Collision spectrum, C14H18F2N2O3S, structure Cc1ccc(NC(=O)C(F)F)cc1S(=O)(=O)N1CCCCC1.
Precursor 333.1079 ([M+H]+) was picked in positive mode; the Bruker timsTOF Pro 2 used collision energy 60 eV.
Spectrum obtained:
136.0556 4 C8H7FN+
116.0500 4 C8H6N+
109.0454 3
107.0490 6
106.0655 27 C7H8N+
89.0394 2
84.0811 100 C5H10N+
79.0547 9
77.0388 11 C6H5+
70.0654 5 C4H8N+
Ion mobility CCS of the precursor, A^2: 169.6
